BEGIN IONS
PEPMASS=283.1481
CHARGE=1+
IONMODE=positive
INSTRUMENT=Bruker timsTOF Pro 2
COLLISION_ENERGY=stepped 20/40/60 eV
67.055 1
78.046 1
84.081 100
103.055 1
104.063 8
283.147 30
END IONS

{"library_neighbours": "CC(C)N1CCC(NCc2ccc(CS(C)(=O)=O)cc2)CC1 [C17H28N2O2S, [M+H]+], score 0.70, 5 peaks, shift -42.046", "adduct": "[M+H]+", "formula": "C14H22N2O2S", "diagnostic_ions": "84.081 = tetrahydropyridinium (piperidine type)", "smiles": "CS(=O)(=O)Cc1ccc(CNC2CCCNC2)cc1"}
